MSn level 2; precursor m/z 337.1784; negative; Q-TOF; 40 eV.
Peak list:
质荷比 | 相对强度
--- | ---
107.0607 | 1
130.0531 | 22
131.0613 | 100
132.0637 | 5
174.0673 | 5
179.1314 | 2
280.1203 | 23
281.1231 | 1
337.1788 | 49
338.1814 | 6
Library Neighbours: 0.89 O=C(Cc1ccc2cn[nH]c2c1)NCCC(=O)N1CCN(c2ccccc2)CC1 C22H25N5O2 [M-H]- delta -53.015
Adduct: [M-H]-
Formula: C18H22N6O
Fragments: 280.1203 C15H14N5O-; 174.0673 C9H8N3O-; 131.0613 C8H7N2-; 130.0531 C8H6N2-
Groups: amide; tertiary amine; benzene ring; pyrrolidine; imidazole; pyrazole
Smiles: C1C(NC(=O)Cc2ccc3[nH]ncc3c2)C(c2cncn2C)CN1C
